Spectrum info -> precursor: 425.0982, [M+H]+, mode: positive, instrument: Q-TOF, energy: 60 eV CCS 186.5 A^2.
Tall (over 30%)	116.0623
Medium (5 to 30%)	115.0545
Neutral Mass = 424.0899
Formula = C21H21BrN4O
Groups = amide; benzene ring; pyridine; piperidine; aryl bromide
Smiles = O=C(N1CCCC(c2nnc3ccccn23)C1)C1(c2ccccc2Br)CC1
